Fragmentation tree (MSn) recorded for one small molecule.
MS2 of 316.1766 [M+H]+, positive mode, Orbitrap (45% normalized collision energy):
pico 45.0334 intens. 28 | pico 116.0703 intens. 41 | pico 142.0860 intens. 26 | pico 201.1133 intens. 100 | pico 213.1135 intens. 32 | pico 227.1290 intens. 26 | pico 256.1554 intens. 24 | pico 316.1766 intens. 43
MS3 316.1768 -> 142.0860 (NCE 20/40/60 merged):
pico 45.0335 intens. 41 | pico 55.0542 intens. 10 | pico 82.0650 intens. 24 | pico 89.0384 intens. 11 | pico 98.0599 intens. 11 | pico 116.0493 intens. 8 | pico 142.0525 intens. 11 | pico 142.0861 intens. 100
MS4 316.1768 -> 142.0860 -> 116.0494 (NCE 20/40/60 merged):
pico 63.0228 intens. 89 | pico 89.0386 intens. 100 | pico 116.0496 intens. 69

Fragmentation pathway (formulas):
C16H22N5O2+ -(C9H10N4)-> C7H12NO2+
1. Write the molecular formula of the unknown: C16H21N5O2
2. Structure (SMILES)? n1(-c2cc(N3CCN(C(=O)COC)CC3)nc(C)n2)cccc1
